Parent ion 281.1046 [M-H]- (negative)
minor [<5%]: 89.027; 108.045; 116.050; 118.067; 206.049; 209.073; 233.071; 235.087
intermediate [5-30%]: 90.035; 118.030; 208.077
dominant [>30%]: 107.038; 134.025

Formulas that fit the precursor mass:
C15H14N4O2 (+0.7 ppm), C10H17F3N4S (-2.6 ppm), C9H16F2N4O4 (-7.4 ppm); 27 CHNOPSFCl formulas within 10 ppm
Deduce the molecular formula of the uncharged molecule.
C15H14N4O2
Substructure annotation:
amide, phenol, benzene ring
SMILES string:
CCn1nnc2cc(C(=O)Nc3ccccc3O)ccc21
MS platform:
Bruker timsTOF Pro 2
Collision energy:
40 eV
CCS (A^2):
168.7
